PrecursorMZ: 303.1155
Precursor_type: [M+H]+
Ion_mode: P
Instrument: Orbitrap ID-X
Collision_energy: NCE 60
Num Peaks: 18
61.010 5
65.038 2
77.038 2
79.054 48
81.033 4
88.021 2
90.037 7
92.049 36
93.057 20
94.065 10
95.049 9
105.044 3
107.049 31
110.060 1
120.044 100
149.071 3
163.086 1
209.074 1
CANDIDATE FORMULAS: C14H20FO4P (-0.3 ppm), C11H19ClN6S (+0.6 ppm), C11H18F4N2OS (+2.1 ppm), C16H18N2O2S (-2.2 ppm), C9H21ClFN4O2P (+2.5 ppm); 24 CHNOPSFCl formulas within 5 ppm
FORMULA: C16H18N2O2S
FRAGMENTS: 120.044 C7H6NO+, 92.049 C6H6N+, 79.054 C6H7+
GROUPS: amide; thioether; pyridine; furan
SMILES: O=C(Cc1cccnc1)N1CCSC(c2ccco2)CC1
